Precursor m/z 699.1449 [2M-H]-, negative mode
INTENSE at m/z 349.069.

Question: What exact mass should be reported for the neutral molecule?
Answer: 350.0759
Question: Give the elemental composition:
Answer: C16H18N2O3S2
Question: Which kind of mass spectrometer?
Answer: Bruker timsTOF Pro 2
Question: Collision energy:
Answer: 20 eV
Question: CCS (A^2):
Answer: 252.2
